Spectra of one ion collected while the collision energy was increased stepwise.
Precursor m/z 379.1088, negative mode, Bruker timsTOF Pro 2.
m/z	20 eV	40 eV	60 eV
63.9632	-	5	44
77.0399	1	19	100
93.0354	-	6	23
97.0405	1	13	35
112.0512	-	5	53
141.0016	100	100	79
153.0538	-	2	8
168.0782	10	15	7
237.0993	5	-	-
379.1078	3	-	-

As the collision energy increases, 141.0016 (C6H5O2S-) gives way to 77.0399 (C6H5-) as the dominant ion.
1. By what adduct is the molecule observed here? [M-H]-
2. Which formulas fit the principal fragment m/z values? 168.0782 C7H10N3O2-; 141.0016 C6H5O2S-; 97.0405 C4H5N2O-; 77.0399 C6H5-; 63.9632 O2S-
3. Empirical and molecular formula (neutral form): C16H20N4O5S
4. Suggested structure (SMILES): Cc1cc(NC(=O)CN(C)C(=O)CN(C)S(=O)(=O)c2ccccc2)no1
